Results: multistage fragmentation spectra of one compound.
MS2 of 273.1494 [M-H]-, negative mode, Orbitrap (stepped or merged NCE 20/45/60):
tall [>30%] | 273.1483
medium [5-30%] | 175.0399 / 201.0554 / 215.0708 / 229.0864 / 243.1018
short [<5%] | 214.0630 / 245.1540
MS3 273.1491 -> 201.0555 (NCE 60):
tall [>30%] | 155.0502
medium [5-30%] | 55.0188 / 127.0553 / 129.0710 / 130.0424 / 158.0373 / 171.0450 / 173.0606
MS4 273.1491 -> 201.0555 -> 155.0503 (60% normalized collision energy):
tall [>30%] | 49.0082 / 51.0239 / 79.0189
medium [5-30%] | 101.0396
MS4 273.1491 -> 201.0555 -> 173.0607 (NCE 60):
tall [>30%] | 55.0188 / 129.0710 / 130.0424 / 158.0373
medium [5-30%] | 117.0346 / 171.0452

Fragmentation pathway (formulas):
C17H21O3- -(C5H12)-> C12H9O3- -(CH2O2)-> C11H7O-
C17H21O3- -(C5H12)-> C12H9O3- -(CO)-> C11H9O2-
Formula: C17H22O3
Which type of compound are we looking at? Organooxygen compounds / Carbonyl compounds
Structure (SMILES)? CCC(C)C=C(C)C=Cc1cc(O)c(C)c(O)c1C=O
